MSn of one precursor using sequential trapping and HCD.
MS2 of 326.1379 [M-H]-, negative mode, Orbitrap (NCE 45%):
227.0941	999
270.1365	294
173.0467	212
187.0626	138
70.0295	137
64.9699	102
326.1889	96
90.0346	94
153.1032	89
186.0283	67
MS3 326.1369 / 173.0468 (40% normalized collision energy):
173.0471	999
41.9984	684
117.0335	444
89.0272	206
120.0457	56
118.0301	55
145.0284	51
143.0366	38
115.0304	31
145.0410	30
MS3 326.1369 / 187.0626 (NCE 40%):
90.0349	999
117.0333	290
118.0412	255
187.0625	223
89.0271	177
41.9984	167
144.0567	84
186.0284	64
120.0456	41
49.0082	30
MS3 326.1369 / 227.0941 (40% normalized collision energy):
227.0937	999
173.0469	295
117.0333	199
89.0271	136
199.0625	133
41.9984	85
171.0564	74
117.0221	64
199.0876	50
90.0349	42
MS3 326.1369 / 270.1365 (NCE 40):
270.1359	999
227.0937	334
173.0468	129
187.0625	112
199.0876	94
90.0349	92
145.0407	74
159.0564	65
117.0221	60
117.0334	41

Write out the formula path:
C15H16N7O2-, minus C7H11N3O gives C8H5N4O-
C15H16N7O2-, minus C6H9N3O gives C9H7N4O-
C15H16N7O2-, minus C3H5N3O gives C12H11N4O-
C15H16N7O2-, minus CN2O gives C14H16N5O-
Q: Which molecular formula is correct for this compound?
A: C15H17N7O2
Q: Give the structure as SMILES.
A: c1c(CO)nnn1C1CCCN(C(=O)c2ccc3n[nH]nc3c2)C1
